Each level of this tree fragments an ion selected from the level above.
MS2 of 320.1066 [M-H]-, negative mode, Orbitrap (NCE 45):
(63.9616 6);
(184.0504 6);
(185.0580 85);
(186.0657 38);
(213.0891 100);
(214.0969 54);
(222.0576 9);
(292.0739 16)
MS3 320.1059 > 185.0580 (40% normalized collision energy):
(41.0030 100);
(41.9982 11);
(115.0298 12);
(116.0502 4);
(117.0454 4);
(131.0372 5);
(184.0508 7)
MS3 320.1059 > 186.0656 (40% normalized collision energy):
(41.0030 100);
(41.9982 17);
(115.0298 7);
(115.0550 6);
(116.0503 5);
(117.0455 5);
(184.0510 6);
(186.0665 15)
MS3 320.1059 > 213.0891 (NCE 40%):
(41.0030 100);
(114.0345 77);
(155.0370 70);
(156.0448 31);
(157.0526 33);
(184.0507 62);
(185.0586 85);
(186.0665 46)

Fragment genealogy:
C15H18N3O3S- -(C5H11O2S)-> C10H7N3O-
Q: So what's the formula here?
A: C15H19N3O3S
Q: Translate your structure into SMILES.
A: CCCS(=O)(=O)Nc1cccc(-c2ccc(OCC)nn2)c1
Q: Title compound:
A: N-[3-(6-ethoxypyridazin-3-yl)phenyl]propane-1-sulfonamide
